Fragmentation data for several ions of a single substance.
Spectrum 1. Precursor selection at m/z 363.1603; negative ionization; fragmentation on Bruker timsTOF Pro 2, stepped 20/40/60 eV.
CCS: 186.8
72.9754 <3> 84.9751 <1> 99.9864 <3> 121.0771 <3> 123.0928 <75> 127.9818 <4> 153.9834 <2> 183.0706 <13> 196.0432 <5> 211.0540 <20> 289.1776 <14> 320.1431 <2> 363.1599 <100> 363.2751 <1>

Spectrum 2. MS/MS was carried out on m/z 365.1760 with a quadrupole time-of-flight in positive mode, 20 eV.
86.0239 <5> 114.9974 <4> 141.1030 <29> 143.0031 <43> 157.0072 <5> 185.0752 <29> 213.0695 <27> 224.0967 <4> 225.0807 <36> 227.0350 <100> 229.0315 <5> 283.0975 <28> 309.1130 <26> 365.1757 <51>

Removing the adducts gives 364.1676 from 363.1603 as [M-H]-, 364.1687 from 365.1760 as [M+H]+.
{"formula": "C16H24N6O2S", "fragments": "from the [M+H]+ precursor, 283.0975 C10H15N6O2S+; 225.0807 C9H13N4OS+; 185.0752 C8H13N2OS+; 143.0031 C3H3N4OS+; 141.1030 C7H13N2O+", "smiles": "c1(SCC(=O)Nc2cc(C(C)(C)C)no2)nnnn1C1CCCCC1", "name": "N-(3-tert-butyl-1,2-oxazol-5-yl)-2-[(1-cyclohexyl-1H-1,2,3,4-tetrazol-5-yl)sulfanyl]acetamide"}
